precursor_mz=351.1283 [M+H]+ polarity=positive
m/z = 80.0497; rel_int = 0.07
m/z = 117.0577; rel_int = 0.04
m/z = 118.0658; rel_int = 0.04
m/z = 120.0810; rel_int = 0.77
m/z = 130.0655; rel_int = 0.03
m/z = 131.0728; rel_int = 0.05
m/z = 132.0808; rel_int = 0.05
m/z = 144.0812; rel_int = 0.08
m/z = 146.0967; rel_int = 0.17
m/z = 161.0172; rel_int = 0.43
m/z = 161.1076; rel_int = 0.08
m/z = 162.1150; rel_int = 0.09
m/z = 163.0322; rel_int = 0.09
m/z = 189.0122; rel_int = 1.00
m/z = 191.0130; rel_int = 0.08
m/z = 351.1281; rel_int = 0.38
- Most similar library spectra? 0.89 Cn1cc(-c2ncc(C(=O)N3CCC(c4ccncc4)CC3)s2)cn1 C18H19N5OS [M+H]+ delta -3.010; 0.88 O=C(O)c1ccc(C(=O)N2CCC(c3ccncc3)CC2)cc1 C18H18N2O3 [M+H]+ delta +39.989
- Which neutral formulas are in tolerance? C8H21ClF2N8OS (-1.5 ppm), C19H18N4OS (+2.5 ppm), C9H16F2N10OS (+3.7 ppm), C15H24ClFN2O2S (-5.9 ppm), C10H19ClF4N6O (-9.9 ppm); 91 CHNOPSFCl formulas within 10 ppm
- MolecularFormula: C19H18N4OS
- Rings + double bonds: 13
- Annotated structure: O=C(c1cnc(-c2ccccn2)s1)N1CCC(c2ccncc2)CC1
- MS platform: Bruker timsTOF Pro 2
- Energy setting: 40 eV
- CCS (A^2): 184.8
